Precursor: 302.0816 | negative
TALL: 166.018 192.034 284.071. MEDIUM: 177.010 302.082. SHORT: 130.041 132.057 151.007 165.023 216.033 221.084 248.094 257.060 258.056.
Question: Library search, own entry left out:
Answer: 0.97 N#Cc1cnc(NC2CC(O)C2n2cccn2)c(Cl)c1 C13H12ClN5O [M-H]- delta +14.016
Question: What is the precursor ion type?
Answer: [M-H]-
Question: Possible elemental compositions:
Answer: C14H14ClN5O (+0.6 ppm), C12H10FN7O2 (+2.9 ppm), C12H18FN3OS2 (+4.4 ppm), C14H16F3NOS (-5.3 ppm), C9H16F3N3O3S (+8.0 ppm); 53 CHNOPSFCl formulas within 10 ppm
Question: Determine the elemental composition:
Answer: C14H14ClN5O
Question: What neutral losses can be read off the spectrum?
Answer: H2O (water) to 284.071
Question: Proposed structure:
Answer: Cc1nc(NC2CC(O)C2n2cccn2)c(Cl)cc1C#N
Question: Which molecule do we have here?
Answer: 5-chloro-6-{[(1S,2R,3R)-3-hydroxy-2-(1H-pyrazol-1-yl)cyclobutyl]amino}-2-methylpyridine-3-carbonitrile
Question: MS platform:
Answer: Bruker timsTOF Pro 2
Question: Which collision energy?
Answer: 20 eV
Question: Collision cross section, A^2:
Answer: 167.7
